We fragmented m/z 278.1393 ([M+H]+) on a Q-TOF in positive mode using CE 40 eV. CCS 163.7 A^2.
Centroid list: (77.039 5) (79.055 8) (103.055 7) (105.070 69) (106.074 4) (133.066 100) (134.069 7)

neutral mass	277.1314
precursor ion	C15H20NO4+
fragments	133.066 C9H9O+; 105.070 C8H9+; 79.055 C6H7+
diagnostic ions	77.039 = phenyl
formula	C15H19NO4
rdbe	7
groups	carboxylic acid, amide, alcohol, benzene ring, piperidine
smiles	Cc1ccc(C(=O)N2CCC(O)(C(=O)O)CC2)c(C)c1
